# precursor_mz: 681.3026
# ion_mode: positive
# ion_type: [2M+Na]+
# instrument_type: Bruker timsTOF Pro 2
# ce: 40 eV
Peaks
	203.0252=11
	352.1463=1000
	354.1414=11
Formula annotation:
C18H23N3OS
What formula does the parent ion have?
C36H46N6NaO2S2+
Peak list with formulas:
352.1463 C18H23N3NaOS+
Which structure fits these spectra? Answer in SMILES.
Cc1cccc(C(C)(C)NC(=O)NC(c2nccs2)C2CC2)c1
What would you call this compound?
3-[cyclopropyl(1,3-thiazol-2-yl)methyl]-1-[2-(3-methylphenyl)propan-2-yl]urea
